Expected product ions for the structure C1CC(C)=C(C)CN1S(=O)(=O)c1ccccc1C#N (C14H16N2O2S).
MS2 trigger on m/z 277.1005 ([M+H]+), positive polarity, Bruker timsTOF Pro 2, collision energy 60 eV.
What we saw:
MZ: 74.0157 intensity: 6 label: C6H2+ | MZ: 75.0235 intensity: 22 label: C6H3+ | MZ: 76.0197 intensity: 9 | MZ: 96.0815 intensity: 6 label: C6H10N+ | MZ: 102.0344 intensity: 100 label: C7H4N+ | MZ: 130.0405 intensity: 13
CCS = 157.4
